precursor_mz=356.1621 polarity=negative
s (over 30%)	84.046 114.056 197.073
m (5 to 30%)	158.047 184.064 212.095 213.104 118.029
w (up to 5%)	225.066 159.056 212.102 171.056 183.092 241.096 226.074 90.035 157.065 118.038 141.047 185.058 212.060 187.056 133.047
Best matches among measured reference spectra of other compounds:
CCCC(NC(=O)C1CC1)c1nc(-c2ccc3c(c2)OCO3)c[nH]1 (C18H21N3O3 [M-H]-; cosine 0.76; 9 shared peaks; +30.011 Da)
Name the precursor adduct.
[M-H]-
Candidate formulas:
C19H23N3O4 (+1.5 ppm), C19H23F4NO (-6.2 ppm), C10H22F3N9S (+6.4 ppm), C15H19N9O2 (+9.0 ppm), C16H33Cl2NOS (+9.5 ppm); 55 CHNOPSFCl formulas within 10 ppm
Formula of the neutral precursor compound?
C19H23N3O4
Fragmentation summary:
225.066 C13H9N2O2-, 213.104 C13H13N2O-, 197.073 C12H9N2O-, 184.064 C11H8N2O-, 114.056 C5H8NO2-, 84.046 C4H6NO-
Candidate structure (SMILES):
CCCC(NC(=O)C1CCOC1)c1nc(-c2ccc3c(c2)OCO3)c[nH]1
Instrument:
Bruker timsTOF Pro 2
CE:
60 eV
Collision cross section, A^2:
195.7
